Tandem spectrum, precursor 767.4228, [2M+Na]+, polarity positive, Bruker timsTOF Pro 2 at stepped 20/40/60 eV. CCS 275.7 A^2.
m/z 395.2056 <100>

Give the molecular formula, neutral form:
C20H28N4O3
Can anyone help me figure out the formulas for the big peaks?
395.2056 C20H28N4NaO3+
